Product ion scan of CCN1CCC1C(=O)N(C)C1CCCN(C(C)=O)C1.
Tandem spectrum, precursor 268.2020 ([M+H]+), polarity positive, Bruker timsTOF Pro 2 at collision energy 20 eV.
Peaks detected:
{268.2026, 100} = C14H26N3O2+; {84.0809, 55} = C5H10N+; {211.1448, 34} = C11H19N2O2+; {126.0918, 7} = C7H12NO+; {157.1350, 4} = C8H17N2O+; {181.1341, 4} = C10H17N2O+
Collision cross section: 160.4
